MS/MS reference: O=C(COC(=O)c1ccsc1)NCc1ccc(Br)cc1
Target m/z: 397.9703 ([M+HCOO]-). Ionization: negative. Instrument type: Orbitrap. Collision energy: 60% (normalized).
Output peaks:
44.998 100 CHO2-
78.918 5
82.995 78
113.006 2
126.985 26
